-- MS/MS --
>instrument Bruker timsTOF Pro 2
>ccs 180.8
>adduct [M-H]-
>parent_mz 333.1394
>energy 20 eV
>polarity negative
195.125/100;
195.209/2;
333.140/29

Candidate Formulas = C17H28Cl2O2 (+0.1 ppm), C16H22N4O2S (+1.0 ppm), C11H25F3N4S2 (-1.8 ppm), C19H24FO2P (-9.3 ppm); 53 CHNOPSFCl formulas within 10 ppm
Formula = C16H22N4O2S
Precursor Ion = C16H21N4O2S-
Fragments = 195.125 C9H15N4O-
Rdbe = 8
Smiles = CCCc1n[nH]c(C2CN(C(=O)CCc3ccsc3)CCO2)n1
